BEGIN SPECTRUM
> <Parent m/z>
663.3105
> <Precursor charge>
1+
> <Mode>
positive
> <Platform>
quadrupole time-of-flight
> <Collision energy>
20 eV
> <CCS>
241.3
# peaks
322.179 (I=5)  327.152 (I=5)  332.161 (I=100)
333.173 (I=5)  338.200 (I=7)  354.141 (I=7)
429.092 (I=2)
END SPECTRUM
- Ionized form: [2M+H]+
- Neutral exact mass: 331.1532
- Elemental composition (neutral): C17H21N3O4
- Best-matching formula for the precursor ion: C34H43N6O8+
- Main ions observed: 332.161 C17H22N3O4+
